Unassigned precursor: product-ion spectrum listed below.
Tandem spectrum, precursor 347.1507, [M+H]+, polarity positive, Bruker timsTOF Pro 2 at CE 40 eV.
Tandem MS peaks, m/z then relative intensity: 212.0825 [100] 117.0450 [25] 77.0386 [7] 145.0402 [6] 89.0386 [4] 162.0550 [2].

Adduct [M+H]+ -> M = 347.1507 - 1.0073 = 346.1434 Da
formula_candidates=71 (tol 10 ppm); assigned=C20H18N4O2; error=+1.3 ppm; rdbe=14
Sub-formulas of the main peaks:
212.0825 C12H10N3O+, loss of C8H9NO
89.0386 C7H5+, loss of C13H14N4O2
77.0386 C6H5+, loss of C14H14N4O2; phenyl
Final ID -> O=C(c1nc(C2CC2)n(-c2ccccc2)n1)N1CCOc2ccccc21 | C20H18N4O2
